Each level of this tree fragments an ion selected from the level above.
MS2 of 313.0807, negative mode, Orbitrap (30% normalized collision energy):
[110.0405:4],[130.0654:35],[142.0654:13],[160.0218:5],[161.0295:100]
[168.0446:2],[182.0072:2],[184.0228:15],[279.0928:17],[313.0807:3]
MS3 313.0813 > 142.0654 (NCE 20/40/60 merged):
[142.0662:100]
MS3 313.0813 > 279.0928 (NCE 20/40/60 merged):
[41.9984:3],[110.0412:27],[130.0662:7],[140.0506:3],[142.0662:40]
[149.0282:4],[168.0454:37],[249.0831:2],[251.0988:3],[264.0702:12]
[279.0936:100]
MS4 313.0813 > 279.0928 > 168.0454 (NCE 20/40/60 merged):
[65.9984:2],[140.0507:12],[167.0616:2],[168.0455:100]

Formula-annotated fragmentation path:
C17H14FN2OS- -(H2S)-> C17H12FN2O-
ADDUCT: [M-H]-
FORMULA: C17H15FN2OS
SMILES: Cc1[nH]c2ccccc2c1SCC(=O)Nc1ccc(F)cc1
